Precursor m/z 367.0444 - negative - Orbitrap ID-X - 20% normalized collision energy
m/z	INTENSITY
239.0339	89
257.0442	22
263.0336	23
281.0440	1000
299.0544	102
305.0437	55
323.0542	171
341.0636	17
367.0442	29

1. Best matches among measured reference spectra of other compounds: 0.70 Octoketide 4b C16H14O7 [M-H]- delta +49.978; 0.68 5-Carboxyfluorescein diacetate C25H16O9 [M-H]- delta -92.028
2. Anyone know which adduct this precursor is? [M-H]-
3. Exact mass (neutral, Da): 368.0532
4. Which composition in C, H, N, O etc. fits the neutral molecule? C19H12O8
5. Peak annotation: 323.0542 C18H11O6-, 299.0544 C16H11O6-, 281.0440 C16H9O5-
6. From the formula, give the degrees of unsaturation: 14
7. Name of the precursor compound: Diacerein
8. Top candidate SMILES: CC(=O)Oc1cccc2c1C(=O)c1c(OC(C)=O)cc(C(=O)O)cc1C2=O
